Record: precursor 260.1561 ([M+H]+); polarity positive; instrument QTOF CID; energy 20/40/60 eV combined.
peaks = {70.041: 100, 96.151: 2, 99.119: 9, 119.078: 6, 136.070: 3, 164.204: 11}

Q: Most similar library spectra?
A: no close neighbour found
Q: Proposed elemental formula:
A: C15H18FN3
Q: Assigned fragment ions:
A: 70.041 C2H4N3+
Q: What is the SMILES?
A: CC(C)(C)c1cn(C2CCc3c(F)cccc32)nn1
